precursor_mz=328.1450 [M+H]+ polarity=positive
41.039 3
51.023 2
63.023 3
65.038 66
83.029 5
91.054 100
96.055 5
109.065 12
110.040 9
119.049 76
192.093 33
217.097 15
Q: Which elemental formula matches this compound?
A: C18H18FN3O2
Q: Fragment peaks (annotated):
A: 217.097 C12H13N2O2+; 192.093 C10H11FN3+; 119.049 C8H7O+; 110.040 C6H5FN+; 96.055 C4H6N3+; 91.054 C7H7+
Q: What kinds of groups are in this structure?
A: amide, benzene ring, aryl fluoride
Q: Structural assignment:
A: CC(CC(=O)Nc1ccc(F)cc1)=NNC(=O)c1ccccc1C
Q: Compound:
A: N-(4-fluorophenyl)-3-[(2-methylbenzoyl)hydrazono]butanamide
Q: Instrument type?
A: Orbitrap ID-X, MSn scans merged into one pseudo-MS2
Q: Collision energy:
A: merged NCE 15/20/40/60
